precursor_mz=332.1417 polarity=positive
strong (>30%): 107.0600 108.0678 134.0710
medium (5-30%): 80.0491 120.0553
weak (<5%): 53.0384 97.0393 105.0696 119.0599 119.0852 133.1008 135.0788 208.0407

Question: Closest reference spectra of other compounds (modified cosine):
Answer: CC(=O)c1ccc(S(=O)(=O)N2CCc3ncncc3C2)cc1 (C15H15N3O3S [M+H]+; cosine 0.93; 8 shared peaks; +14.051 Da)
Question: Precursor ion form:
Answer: [M+H]+
Question: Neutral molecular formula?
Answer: C17H21N3O2S
Question: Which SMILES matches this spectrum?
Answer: c1c(C)c(C)c(S(=O)(=O)N2CCc3ncncc3C2)c(C)c1C
Question: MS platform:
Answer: Orbitrap ID-X
Question: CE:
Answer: NCE 60
